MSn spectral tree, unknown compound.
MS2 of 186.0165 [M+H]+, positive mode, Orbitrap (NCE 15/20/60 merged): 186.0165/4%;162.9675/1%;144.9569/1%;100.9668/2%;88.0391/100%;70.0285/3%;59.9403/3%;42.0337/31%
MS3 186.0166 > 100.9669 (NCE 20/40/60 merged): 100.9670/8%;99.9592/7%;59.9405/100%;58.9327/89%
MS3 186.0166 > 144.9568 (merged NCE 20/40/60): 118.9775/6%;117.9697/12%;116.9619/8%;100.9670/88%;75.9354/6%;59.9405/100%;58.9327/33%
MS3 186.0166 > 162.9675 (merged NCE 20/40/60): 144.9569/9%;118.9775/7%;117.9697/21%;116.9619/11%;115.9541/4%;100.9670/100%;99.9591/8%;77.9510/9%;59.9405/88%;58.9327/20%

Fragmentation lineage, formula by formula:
C3H9NO6P+ -(H9O2)-> C3NO4P+
C3H9NO6P+ -(H7O)-> C3H2NO5P+
{"formula": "C3H8NO6P", "class": "Organic acids and derivatives > Carboxylic acids and derivatives > Amino acids, peptides, and analogues", "name": "dl-O-Phosphoserine", "smiles": "NC(COP(=O)(O)O)C(=O)O", "reported_from": "Escherichia coli, Homo sapiens, Caenorhabditis elegans, Arabidopsis thaliana"}
